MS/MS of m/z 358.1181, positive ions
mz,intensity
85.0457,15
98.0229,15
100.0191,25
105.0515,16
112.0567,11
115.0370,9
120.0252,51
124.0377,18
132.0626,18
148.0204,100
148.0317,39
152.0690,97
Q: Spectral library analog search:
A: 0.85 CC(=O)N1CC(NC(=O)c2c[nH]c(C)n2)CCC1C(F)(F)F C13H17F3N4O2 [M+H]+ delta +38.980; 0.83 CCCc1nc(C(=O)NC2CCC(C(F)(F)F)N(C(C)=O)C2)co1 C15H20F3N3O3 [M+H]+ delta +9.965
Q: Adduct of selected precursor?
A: [M+H]+
Q: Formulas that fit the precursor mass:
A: C16H15F4N3O2 (+2.2 ppm), C12H24ClN3O5S (-4.7 ppm), C15H23Cl2F2NO2 (+9.6 ppm); 91 CHNOPSFCl formulas within 10 ppm
Q: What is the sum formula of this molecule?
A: C16H15F4N3O2
Q: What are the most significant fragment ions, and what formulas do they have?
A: 152.0690 C6H9F3N+; 120.0252 C4H4F2NO+; 100.0191 C4H3FNO+
Q: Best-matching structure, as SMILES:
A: CC(=O)N1CC(NC(=O)c2ccc(F)c(C#N)c2)CCC1C(F)(F)F
Q: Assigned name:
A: N-[1-acetyl-6-(trifluoromethyl)piperidin-3-yl]-3-cyano-4-fluorobenzamide
Q: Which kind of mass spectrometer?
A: Bruker timsTOF Pro 2
Q: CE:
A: 60 eV
Q: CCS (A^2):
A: 187.5
